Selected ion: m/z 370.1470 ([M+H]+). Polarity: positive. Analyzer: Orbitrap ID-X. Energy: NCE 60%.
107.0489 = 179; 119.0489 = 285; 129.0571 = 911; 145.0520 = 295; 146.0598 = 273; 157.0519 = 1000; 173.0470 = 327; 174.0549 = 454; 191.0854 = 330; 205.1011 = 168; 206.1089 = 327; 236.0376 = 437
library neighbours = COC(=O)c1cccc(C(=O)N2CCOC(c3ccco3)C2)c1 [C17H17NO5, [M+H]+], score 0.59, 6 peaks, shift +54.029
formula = C21H23NO3S
class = Stilbenes
groups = lactam; sulfone; benzene ring
smiles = CCCN1CC(c2ccc(S(C)(=O)=O)cc2)=C(c2ccc(C)cc2)C1=O
name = Imrecoxib
